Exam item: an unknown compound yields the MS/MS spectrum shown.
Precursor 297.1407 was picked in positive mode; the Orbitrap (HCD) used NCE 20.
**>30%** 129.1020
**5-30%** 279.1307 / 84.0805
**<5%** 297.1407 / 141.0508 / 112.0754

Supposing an [M+H]+ ion, M works out to 297.1407 - 1.0073 = 296.1334 Da.
Taking C15H18F2N2O2 from the 16 candidates at 5 ppm (-0.7 ppm error, RDBE 7).
Reading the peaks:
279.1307 C15H17F2N2O+, loss of water (H2O)
129.1020 C6H13N2O+, loss of C9H6F2O
112.0754 C6H10NO+, loss of C9H9F2NO
84.0805 C5H10N+, loss of C10H9F2NO2
With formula C15H18F2N2O2, the structure that explains the spectrum is O=C(CCc1cccc(F)c1F)NC1CCCCNC1=O.
